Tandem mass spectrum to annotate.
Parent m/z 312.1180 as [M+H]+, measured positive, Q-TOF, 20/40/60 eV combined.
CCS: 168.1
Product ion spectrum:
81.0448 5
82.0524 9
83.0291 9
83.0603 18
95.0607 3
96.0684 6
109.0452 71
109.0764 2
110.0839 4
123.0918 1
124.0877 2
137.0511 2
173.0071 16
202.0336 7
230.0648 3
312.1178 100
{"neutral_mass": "311.1104", "precursor_ion": "C14H19FN3O2S+", "fragments": "202.0336 C8H9FNO2S+, 173.0071 C7H6FO2S+, 110.0839 C6H10N2+, 109.0452 C7H6F+, 96.0684 C5H8N2+, 83.0603 C4H7N2+, 82.0524 C4H6N2+, 81.0448 C4H5N2+", "diagnostic_ions": "109.0452 = fluorobenzyl", "formula": "C14H18FN3O2S", "rdbe": "7", "groups": "sulfonamide; benzene ring; imidazole; aryl fluoride", "smiles": "Cc1ccc(F)cc1S(=O)(=O)NCCCn1ccnc1C"}
